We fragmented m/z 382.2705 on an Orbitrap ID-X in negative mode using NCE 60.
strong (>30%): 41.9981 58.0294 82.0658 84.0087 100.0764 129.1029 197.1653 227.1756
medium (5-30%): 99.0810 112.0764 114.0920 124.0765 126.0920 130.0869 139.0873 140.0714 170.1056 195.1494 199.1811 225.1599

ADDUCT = [M-H]-
NEUTRAL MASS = 383.2784
FORMULA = C20H37N3O4
PRECURSOR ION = C20H36N3O4-
FRAGMENTS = 129.1029 C6H13N2O-, 58.0294 C2H4NO-, 41.9981 CNO-
DIAGNOSTIC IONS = 41.9981 = cyanate
CLASS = Amino acids, peptides, and analogues
SMILES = CCCCC(C=O)NC(=O)C(CC(C)C)NC(=O)C(CC(C)C)NC(C)=O
NAME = Calpain inhibitor I
